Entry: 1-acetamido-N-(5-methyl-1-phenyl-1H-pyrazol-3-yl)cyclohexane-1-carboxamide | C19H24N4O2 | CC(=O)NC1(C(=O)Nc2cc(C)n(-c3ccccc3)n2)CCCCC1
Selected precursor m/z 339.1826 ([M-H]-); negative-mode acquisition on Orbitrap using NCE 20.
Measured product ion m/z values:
>30%: 339.1826 [C19H23N4O2-], 297.1715 [C17H21N4O-], 172.0874 [C10H10N3-]. 5-30%: 166.0866 [C9H12NO2-]. <5%: 135.0308.
